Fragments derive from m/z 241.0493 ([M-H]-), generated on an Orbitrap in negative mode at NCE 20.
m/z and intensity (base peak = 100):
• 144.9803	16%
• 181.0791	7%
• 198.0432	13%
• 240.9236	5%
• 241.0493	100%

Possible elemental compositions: C5H9F3N6S (+1.8 ppm), C9H11ClN4O2 (-2.0 ppm), C7H15FN2O2S2 (+2.8 ppm), C12H9F3O2 (+4.6 ppm); 14 CHNOPSFCl formulas within 5 ppm. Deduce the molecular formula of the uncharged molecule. C9H11ClN4O2. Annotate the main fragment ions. 198.0432 C8H9ClN3O-; 144.9803 C4H2ClN2O2-. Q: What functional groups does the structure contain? pyrimidine, aryl chloride. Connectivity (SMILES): N=C1CCCN1Cc1nc(O)nc(O)c1Cl. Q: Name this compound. Tipiracil.
